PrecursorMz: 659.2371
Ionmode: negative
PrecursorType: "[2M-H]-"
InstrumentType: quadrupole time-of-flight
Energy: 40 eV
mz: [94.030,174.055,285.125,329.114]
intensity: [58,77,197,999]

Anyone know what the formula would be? C17H18N2O5
Output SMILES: O=C(O)C1CCCN(C(=O)c2ccc(Cn3ccccc3=O)o2)C1
